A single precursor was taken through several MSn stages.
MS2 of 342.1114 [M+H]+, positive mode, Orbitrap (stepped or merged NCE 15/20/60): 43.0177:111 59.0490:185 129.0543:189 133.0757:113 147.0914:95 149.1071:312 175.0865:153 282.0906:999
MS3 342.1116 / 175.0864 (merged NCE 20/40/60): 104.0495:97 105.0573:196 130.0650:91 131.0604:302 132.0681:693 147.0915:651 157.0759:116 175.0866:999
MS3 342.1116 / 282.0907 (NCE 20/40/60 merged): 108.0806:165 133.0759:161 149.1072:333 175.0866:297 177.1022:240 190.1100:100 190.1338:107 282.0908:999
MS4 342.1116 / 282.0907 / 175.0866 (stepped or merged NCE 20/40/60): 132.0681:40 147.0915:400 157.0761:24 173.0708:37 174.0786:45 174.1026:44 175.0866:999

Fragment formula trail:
C14H20N3O5S+, minus C4H9NO4S gives C10H11N2O+
C14H20N3O5S+, minus C2H4O2 gives C12H16N3O3S+, minus C2H5NO2S gives C10H11N2O+
FORMULA	C14H19N3O5S
SMILES	CC(=O)OC(C)(C)C(=O)Nc1ccc2c(c1)N(C)S(=O)(=O)N2C
